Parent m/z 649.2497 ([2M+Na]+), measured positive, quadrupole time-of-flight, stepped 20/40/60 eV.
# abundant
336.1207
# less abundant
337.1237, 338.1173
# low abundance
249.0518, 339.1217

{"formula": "C13H20ClN5O2", "precursor_ion": "C26H40Cl2N10NaO4+"}
